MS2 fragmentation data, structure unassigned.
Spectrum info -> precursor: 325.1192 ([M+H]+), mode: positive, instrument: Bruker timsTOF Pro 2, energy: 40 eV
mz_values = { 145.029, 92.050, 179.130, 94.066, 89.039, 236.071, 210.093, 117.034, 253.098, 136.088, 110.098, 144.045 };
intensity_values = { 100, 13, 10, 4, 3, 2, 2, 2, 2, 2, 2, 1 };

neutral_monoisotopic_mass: 324.1110
Identify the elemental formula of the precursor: C18H17N2O4+
Note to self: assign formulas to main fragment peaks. 145.029 C9H5O2+, 94.066 C6H8N+, 92.050 C6H6N+, 89.039 C7H5+
Loss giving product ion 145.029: C9H12N2O2
Formula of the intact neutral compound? C18H16N2O4
Contained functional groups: carboxylic acid, amide, benzene ring, pyridine, furan
Structure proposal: O=C(O)CCN(Cc1cccnc1)C(=O)c1coc2ccccc12
